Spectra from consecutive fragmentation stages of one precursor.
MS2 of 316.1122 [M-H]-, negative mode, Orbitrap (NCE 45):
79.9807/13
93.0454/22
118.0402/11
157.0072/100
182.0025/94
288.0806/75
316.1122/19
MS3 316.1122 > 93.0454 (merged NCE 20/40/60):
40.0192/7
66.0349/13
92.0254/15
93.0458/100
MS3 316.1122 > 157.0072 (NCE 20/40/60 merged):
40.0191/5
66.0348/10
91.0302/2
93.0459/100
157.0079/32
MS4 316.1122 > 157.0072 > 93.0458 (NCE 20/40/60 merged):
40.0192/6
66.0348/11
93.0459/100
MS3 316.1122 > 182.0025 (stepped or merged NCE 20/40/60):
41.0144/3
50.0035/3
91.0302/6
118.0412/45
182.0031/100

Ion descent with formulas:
C16H18N3O2S- -(C11H13NO2S)-> C5H5N2-
C16H18N3O2S- -(C11H13N)-> C5H5N2O2S- -(O2S)-> C5H5N2-
Formula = C16H19N3O2S
Smiles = NS(=O)(=O)c1cccnc1NCC1(c2ccccc2)CCC1
Name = 2-{[(1-phenylcyclobutyl)methyl]amino}pyridine-3-sulfonamide
